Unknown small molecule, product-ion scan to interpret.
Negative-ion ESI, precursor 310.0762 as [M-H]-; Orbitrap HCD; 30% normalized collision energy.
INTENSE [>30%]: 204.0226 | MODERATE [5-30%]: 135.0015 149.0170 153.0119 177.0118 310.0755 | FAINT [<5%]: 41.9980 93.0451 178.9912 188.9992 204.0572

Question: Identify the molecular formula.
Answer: C15H13N5OS
Question: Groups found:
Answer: amide; aniline nitrogen; benzene ring; pyridine
Question: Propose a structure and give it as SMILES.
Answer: O=C(NC1CN(c2ccccn2)C1)c1ccc2nsnc2c1
